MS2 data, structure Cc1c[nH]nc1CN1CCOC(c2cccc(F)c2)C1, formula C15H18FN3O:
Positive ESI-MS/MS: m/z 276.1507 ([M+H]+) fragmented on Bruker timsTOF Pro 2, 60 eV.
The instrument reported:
mass: 95.0607 68.0494 109.0450 148.0564 101.0388 91.0548 118.0657 135.0485 133.0464 103.0546 146.0539 78.0337 136.0565 121.0446 115.0541
int: 100 16 12 5 5 4 4 4 4 4 3 3 3 3 3
CCS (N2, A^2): 166.2
